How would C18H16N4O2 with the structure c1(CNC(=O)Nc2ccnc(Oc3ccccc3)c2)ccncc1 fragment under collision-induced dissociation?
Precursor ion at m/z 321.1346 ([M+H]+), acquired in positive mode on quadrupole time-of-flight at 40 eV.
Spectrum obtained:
[Mz 93.0450 Int 0.17 = C5H5N2+; Mz 104.0496 Int 0.03; Mz 111.0554 Int 0.03 = C5H7N2O+; Mz 119.0245 Int 0.04 = C6H3N2O+; Mz 137.0346 Int 0.05 = C6H5N2O2+; Mz 146.0606 Int 0.04; Mz 159.0918 Int 0.05 = C10H11N2+; Mz 185.0718 Int 0.03 = C11H9N2O+; Mz 187.0871 Int 1.00 = C11H11N2O+; Mz 188.0709 Int 0.02; Mz 213.0663 Int 0.66 = C12H9N2O2+]
Ion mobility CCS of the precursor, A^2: 181.1
